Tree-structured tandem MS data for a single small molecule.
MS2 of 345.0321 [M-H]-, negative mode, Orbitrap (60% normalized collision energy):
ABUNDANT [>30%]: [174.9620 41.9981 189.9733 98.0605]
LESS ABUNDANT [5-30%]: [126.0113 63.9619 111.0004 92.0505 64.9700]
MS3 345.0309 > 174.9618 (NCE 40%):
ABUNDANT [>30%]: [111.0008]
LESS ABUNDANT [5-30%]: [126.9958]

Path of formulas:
C13H14ClN2O5S- -(C7H10N2O3)-> C6H4ClO2S-
1. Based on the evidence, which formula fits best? C13H15ClN2O5S
2. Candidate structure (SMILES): C(=O)(O)c1ccc(S(=O)(=O)N2CCCC(C(N)=O)C2)c(Cl)c1
3. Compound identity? 4-[(3-carbamoylpiperidin-1-yl)sulfonyl]-3-chlorobenzoic acid
